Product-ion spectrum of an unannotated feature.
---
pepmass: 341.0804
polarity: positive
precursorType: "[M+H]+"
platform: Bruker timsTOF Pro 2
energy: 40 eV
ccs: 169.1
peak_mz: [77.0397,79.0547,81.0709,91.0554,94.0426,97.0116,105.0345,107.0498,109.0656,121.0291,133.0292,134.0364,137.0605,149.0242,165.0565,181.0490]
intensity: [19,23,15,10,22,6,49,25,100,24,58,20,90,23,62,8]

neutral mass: 340.0729
fragments: 137.0605 C8H9O2+; 133.0292 C8H5O2+; 109.0656 C7H9O+
formula: C14H16N2O6S
rdbe: 8
groups: carboxylic acid; methoxy; aniline nitrogen; sulfonamide; benzene ring
smiles: CCc1oncc1NS(=O)(=O)c1ccc(OC)c(CC(=O)O)c1
